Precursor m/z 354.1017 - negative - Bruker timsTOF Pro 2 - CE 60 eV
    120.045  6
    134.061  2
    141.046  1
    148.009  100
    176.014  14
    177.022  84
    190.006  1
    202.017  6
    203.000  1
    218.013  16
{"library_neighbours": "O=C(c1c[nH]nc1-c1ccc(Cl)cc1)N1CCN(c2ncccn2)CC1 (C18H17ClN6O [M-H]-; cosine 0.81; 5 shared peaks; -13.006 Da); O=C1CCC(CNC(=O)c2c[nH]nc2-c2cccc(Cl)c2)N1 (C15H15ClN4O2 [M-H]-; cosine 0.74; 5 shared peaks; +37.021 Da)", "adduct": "[M-H]-", "candidate_formulas": "C19H18ClN3O2 (+0.6 ppm), C11H22ClN5O4S (+2.5 ppm), C20H21NOS2 (+7.1 ppm), C15H13F4N5O (+9.4 ppm); 85 CHNOPSFCl formulas within 10 ppm", "formula": "C19H18ClN3O2", "smiles": "COc1cccc(C(C)NC(=O)c2c[nH]nc2-c2ccc(Cl)cc2)c1"}
